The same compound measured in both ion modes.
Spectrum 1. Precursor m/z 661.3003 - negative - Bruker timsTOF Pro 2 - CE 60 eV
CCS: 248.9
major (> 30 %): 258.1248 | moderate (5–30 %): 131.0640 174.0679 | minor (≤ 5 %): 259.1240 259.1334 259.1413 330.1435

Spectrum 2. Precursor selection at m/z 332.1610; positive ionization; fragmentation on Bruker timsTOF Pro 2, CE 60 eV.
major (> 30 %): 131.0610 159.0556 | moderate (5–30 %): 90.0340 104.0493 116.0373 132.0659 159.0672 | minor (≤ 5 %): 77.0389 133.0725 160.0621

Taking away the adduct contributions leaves 331.1538 from 661.3003 as [2M-H]-; 331.1537 from 332.1610 as [M+H]+.
Q: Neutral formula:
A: C17H21N3O4
Q: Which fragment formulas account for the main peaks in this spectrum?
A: from the [M+H]+ precursor, 159.0556 C9H7N2O+, 131.0610 C8H7N2+, 116.0373 C7H4N2+, 104.0493 C7H6N+, 90.0340 C6H4N+
Q: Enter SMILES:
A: Cn1cnc2cc(C(=O)N(CCC(=O)O)CC3CCCO3)ccc21
